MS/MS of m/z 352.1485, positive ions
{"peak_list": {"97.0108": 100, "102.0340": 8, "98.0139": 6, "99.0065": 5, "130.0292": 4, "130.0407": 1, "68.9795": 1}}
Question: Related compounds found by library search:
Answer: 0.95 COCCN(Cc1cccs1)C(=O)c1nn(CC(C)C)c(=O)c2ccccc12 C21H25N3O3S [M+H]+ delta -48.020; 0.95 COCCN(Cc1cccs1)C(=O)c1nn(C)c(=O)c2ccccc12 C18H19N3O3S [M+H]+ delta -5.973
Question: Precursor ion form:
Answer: [M+H]+
Question: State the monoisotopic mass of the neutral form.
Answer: 351.1405
Question: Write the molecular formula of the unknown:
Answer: C20H21N3OS
Question: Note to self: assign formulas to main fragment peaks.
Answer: 130.0292 C8H4NO+; 102.0340 C7H4N+; 97.0108 C5H5S+
Question: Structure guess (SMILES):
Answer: N#Cc1ccc(C(=O)N(Cc2ccsc2)C2CC23CCNCC3)cc1
Question: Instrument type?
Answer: Bruker timsTOF Pro 2
Question: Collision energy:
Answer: 60 eV
Question: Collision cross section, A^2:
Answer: 190.3
